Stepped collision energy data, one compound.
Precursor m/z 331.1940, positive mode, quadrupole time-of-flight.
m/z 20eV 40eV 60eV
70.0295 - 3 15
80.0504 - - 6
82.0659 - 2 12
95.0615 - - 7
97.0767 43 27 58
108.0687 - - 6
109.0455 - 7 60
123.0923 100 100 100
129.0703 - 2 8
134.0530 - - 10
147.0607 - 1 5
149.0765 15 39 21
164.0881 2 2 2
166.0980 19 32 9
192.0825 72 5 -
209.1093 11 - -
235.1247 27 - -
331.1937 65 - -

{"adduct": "[M+H]+", "fragments": "235.1247 C13H16FN2O+; 209.1093 C11H14FN2O+; 192.0825 C11H11FNO+; 166.0980 C8H12N3O+; 149.0765 C10H10F+; 134.0530 C9H7F+; 109.0455 C7H6F+; 97.0767 C5H9N2+", "formula": "C18H23FN4O", "smiles": "Cc1nn(C)cc1C(C)NC(=O)N1CCCC1c1cccc(F)c1"}
